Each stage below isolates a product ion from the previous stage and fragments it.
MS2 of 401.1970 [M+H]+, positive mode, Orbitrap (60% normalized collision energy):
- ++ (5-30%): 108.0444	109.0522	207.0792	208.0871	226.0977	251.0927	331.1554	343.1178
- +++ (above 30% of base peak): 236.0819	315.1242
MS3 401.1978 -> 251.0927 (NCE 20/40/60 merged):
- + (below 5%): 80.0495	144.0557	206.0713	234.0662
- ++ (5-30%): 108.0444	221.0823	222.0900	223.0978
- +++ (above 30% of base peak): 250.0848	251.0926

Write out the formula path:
C24H25N4O2+ -(C10H14O)-> C14H11N4O+
Best-fit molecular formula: C24H24N4O2. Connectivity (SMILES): c1cc(OCC)ccc1Nc1nc2ccccc2nc1Nc1ccc(OCC)cc1.
